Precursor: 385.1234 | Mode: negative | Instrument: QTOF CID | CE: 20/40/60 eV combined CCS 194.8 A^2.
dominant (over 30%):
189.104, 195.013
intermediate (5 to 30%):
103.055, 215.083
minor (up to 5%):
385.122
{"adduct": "[M-H]-", "neutral_mass": "386.1300", "precursor_ion": "C20H21N2O4S-", "fragments": "195.013 C9H7O3S-; 189.104 C11H13N2O-; 103.055 C8H7-", "formula": "C20H22N2O4S", "rdbe": "11", "groups": "amide; sulfone; benzene ring", "smiles": "C1CC1NC(=O)c1ccc(C)c(NC(=O)c2ccccc2S(=O)(=O)CC)c1"}
